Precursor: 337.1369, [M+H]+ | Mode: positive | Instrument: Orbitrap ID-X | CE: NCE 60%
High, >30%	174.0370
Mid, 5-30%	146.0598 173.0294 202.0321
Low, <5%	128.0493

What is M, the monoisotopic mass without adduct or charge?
336.1296
Dominant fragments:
202.0321 C11H8NOS+; 174.0370 C10H8NS+; 173.0294 C10H7NS+; 146.0598 C9H8NO+; 128.0493 C9H6N+
Neutral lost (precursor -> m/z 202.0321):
C9H13N
So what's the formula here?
C20H20N2OS
Present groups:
amide; thioether; benzene ring; pyridine
Any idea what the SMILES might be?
Cc1cc(C)c(NC(=O)CSc2nccc3ccccc23)c(C)c1
Any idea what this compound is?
2-(1-isoquinolinylsulfanyl)-N-mesitylacetamide
